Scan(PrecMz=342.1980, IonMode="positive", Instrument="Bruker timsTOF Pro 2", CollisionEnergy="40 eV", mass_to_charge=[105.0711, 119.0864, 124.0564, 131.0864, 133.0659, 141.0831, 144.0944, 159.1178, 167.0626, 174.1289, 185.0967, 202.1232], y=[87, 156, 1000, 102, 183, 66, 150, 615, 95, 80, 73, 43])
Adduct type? [M+H]+. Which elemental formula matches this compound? C20H24FN3O. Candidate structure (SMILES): Cc1cccc(C)c1C1CCCN1C(=O)NC(C)c1ncccc1F.
